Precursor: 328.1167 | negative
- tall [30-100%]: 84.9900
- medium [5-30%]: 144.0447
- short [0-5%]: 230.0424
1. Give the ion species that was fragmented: [M-H]-
2. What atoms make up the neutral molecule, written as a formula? C16H18F3NO3
3. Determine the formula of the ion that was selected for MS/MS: C16H17F3NO3-
4. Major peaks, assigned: 84.9900 CF3O-
5. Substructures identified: amide, benzene ring, trifluoromethyl
6. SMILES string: O=C(NC1CCC12CCOCC2)c1cccc(OC(F)(F)F)c1
7. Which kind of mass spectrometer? Orbitrap ID-X
8. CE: 60% (normalized)
